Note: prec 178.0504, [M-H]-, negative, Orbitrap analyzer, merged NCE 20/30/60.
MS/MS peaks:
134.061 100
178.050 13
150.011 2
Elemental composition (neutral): C9H9NO3. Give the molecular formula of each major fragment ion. 134.061 C8H8NO-. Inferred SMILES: CNC(=O)c1cccc(C(=O)O)c1. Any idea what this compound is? 3-(methylcarbamoyl)benzoic Acid.
